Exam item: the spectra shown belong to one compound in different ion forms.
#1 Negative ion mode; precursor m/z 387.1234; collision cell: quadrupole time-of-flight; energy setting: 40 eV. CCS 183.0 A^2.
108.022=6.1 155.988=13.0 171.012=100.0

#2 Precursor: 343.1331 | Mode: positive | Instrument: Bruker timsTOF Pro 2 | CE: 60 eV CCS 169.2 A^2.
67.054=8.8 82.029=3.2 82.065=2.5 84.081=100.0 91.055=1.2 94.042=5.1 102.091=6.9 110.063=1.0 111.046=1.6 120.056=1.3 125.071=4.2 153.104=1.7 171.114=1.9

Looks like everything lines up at 342.1252 from 387.1234 as [M+HCOO]-; 342.1258 from 343.1331 as [M+H]+ neutral.
Formula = C15H22N2O5S
Fragments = from the [M+HCOO]- precursor, 171.012 C7H7O3S-, 155.988 C6H4O3S-
Smiles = OC1CCCN(C(=O)NCCOc2ccc(S(C)(=O)=O)cc2)C1
